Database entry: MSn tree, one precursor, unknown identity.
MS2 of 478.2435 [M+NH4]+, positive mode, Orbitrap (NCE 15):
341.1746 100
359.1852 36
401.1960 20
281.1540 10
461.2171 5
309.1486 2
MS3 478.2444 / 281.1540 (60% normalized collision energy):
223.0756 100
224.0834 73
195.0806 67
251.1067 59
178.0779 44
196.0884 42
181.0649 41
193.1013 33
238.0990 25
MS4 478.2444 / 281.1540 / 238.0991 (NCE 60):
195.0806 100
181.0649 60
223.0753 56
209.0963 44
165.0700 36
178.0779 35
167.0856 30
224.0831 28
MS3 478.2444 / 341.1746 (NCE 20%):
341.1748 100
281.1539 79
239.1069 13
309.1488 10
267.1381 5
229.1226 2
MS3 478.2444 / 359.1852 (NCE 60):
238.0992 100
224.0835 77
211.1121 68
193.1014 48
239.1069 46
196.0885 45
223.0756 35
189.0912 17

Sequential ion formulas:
C25H36NO8+, minus C6H15NO6 gives C19H21O2+, minus C3H7 gives C16H14O2+
C25H36NO8+, minus C4H11NO4 gives C21H25O4+
C25H36NO8+, minus C4H9NO3 gives C21H27O5+
Write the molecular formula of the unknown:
C25H32O8
Which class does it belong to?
Lipids and lipid-like molecules > Prenol lipids > Diterpenoids
Predicted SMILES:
O(C(C)=O)C1CCC(C)(C(=O)OC)C2C(OC(C)=O)C(=O)c3cc(C(C)C)cc(O)c3C12C
